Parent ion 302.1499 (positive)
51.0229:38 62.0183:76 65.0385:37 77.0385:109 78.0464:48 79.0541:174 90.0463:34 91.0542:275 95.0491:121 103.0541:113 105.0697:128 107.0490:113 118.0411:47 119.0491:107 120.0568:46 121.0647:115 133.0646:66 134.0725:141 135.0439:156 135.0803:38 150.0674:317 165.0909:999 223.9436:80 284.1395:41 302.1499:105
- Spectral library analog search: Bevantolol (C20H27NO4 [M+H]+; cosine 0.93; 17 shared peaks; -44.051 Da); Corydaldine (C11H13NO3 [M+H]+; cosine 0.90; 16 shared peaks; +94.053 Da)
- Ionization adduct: [M+H]+
- Best-fit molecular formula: C16H19N3O3
- Assign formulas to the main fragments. 165.0909 C10H13O2+; 150.0674 C9H10O2+; 135.0439 C8H7O2+; 134.0725 C9H10O+; 105.0697 C8H9+; 95.0491 C6H7O+; 91.0542 C7H7+; 79.0541 C6H7+
- Identify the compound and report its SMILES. COc1ccc(CCNC(=O)c2cncc(C)n2)cc1OC
- MS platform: Orbitrap ID-X, MSn scans merged into one pseudo-MS2
- Collision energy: NCE 20/30/40/60 merged
